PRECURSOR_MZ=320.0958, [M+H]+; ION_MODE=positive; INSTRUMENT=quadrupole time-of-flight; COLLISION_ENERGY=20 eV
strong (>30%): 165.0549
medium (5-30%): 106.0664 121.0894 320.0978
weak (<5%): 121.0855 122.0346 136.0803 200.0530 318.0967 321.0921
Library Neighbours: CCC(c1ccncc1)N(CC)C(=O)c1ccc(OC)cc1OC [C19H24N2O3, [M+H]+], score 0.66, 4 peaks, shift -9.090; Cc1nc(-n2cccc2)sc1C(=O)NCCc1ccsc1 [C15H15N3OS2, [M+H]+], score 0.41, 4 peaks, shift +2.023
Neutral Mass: 319.0878
Candidate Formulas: C9H23ClN3O3PS (-0.3 ppm), C13H18FNO5S (-1.4 ppm), C16H17NO4S (+2.2 ppm), C11H21ClF2NO3P (-9.5 ppm), C9H9F4N9 (-10.0 ppm); 59 CHNOPSFCl formulas within 10 ppm
Formula: C16H17NO4S
Precursor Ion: C16H18NO4S+
Smiles: O=S(=O)(c1cc(C(=O)O)ccc1C)N(CC)c1ccccc1
